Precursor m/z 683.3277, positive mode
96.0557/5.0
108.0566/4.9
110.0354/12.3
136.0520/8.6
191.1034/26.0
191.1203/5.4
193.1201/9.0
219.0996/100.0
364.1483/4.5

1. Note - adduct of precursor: [2M+H]+
2. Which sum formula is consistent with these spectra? C16H19N7O2
3. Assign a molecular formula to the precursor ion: C32H39N14O4+
4. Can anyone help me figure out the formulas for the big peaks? 219.0996 C9H11N6O+, 193.1201 C8H13N6+, 191.1034 C8H11N6+, 136.0520 C6H6N3O+, 108.0566 C5H6N3+, 96.0557 C4H6N3+
5. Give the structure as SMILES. COc1ccccc1NC(=O)c1c(C)n[nH]c1NCc1cnn(C)n1
6. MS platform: Bruker timsTOF Pro 2
7. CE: 60 eV
8. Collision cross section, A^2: 246.9
